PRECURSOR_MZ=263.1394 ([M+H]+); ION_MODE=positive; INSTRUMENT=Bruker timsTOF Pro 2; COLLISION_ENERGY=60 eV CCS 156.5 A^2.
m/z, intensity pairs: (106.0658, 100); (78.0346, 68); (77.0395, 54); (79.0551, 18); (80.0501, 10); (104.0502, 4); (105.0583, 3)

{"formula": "C14H18N2O3", "rdbe": "7", "groups": "carboxylic acid; amide; pyridine; pyrrolidine", "smiles": "CCc1cccnc1C(=O)N1CC(C)C(C(=O)O)C1"}
